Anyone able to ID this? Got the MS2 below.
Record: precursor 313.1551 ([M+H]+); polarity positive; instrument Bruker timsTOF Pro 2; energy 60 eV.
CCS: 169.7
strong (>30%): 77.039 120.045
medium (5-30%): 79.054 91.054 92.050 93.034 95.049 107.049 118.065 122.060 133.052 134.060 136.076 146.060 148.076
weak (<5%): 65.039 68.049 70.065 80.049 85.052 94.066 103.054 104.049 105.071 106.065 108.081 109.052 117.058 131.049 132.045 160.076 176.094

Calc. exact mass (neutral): 312.1474
The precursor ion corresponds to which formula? C18H21N2O3+
Dominant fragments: 136.076 C8H10NO+, 120.045 C7H6NO+, 77.039 C6H5+
Which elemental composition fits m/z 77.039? C6H5+
What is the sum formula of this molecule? C18H20N2O3
Rings/DBs: 10
Structural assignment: O=C(COc1ccccc1)N1CCN(c2ccccc2O)CC1
